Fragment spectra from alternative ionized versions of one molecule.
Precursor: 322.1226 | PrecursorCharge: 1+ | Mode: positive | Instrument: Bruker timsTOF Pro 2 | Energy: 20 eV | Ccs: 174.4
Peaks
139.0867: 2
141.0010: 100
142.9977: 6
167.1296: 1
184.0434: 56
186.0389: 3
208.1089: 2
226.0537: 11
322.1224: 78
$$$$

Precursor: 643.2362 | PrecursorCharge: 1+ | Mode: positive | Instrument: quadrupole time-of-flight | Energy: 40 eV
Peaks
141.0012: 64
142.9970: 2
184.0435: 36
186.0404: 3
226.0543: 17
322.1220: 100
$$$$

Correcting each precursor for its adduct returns 321.1153 from 322.1226 as [M+H]+, 321.1145 from 643.2362 as [2M+H]+.
formula: C15H19N3O3S
fragments: from the [M+H]+ precursor, 226.0537 C10H12NO3S+, 184.0434 C8H10NO2S+, 141.0010 C6H5O2S+
name: 3-(3,5-dimethyl-1H-pyrazol-4-yl)-4-(3-methoxythiophene-2-carbonyl)morpholine
smiles: COc1ccsc1C(=O)N1CCOCC1c1c(C)n[nH]c1C
